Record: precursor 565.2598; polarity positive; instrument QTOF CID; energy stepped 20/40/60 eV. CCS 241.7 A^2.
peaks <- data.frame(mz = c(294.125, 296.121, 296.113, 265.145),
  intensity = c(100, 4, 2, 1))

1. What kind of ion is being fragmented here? [2M+Na]+
2. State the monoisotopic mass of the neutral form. 271.1354
3. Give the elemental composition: C12H21N3O2S
